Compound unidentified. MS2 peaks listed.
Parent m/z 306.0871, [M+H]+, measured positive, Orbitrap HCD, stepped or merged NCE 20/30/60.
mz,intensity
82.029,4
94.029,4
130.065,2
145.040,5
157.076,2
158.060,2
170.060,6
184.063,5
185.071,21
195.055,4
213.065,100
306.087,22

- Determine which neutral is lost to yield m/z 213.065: C5H3NO
- Chemical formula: C17H11N3O3
- RDBE: 14
- Output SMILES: O=c1c2ccccc2nc(-c2ccco2)n1N=Cc1ccco1
